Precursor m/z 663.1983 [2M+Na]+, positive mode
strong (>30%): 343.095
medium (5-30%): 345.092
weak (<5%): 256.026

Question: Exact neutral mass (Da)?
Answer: 320.1040
Question: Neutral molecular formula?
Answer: C15H17ClN4O2
Question: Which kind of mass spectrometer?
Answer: Bruker timsTOF Pro 2
Question: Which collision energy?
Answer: stepped 20/40/60 eV
Question: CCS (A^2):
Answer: 244.5
